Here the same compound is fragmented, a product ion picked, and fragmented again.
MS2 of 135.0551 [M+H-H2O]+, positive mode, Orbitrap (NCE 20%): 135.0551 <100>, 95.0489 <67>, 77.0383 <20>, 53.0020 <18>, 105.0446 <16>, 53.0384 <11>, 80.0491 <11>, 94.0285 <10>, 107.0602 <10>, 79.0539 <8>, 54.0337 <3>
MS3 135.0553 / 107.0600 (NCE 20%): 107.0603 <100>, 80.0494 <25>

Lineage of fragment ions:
C7H7N2O+, minus CO gives C6H7N2+
1. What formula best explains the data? C7H8N2O2
2. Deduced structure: C1CC1c1cc(C(=O)O)n[nH]1
3. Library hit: 3-cyclopropyl-1H-pyrazole-5-carboxylic acid
